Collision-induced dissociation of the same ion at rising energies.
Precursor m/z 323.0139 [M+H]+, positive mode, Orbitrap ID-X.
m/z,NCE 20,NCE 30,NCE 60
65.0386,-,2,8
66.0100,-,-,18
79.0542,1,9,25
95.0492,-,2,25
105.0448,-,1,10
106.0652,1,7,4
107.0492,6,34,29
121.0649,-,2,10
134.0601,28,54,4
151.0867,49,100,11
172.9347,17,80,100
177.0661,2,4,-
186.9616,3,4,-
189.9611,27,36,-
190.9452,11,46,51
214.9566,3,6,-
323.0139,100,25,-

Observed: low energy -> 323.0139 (C12H12BrN4O2+) base peak; high energy -> 172.9347 (C4H2BrN2O+) base peak.
FRAGMENTS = 189.9611 C4H5BrN3O+, 172.9347 C4H2BrN2O+, 151.0867 C8H11N2O+, 134.0601 C8H8NO+, 107.0492 C7H7O+, 95.0492 C6H7O+, 79.0542 C6H7+
FORMULA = C12H11BrN4O2
SMILES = COc1ccccc1C=NNC(=O)c1[nH]ncc1Br
